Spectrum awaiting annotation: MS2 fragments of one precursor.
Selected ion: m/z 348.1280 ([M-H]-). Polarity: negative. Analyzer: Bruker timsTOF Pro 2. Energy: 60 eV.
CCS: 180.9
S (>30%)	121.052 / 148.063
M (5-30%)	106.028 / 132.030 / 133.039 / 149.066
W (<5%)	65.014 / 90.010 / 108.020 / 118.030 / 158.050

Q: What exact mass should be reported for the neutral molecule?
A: 349.1350
Q: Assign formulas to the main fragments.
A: 148.063 C6H6N5-; 132.030 C5H2N5-; 121.052 C5H5N4-
Q: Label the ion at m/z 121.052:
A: C5H5N4-
Q: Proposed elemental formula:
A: C16H17F2N5O2
Q: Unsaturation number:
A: 10
Q: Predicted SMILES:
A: O(CC)c1cccc(CNc2ncnc3c2cnn3C)c1OC(F)F
